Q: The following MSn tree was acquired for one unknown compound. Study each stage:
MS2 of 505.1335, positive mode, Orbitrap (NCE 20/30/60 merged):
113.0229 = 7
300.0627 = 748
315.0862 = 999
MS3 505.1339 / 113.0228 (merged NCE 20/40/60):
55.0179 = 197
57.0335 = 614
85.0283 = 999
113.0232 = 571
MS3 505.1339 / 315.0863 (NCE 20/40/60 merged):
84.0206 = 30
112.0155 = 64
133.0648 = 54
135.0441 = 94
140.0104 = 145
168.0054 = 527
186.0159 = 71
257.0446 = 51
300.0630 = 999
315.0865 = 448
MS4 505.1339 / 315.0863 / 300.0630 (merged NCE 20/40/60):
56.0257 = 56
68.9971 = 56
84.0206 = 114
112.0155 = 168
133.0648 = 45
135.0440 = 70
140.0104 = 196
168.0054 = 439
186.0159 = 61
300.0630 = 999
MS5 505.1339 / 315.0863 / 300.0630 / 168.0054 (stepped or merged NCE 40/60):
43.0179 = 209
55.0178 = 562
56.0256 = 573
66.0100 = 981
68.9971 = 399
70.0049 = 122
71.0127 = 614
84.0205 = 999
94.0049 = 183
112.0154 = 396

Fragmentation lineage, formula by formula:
C24H25O12+, minus C19H20O9 gives C5H5O3+
C24H25O12+, minus C7H10O6 gives C17H15O6+, minus CH3 gives C16H12O6+
ADDUCT	[M+H]+
FORMULA	C24H24O12
CLASS	Flavonoids
NP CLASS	Shikimates and Phenylpropanoids; Flavonoids; Flavones
SMILES	COC(=O)C1OC(Oc2cc3oc(-c4ccc(OC)cc4)cc(=O)c3c(O)c2OC)C(O)C(O)C1O
NAME	Comanthosid A
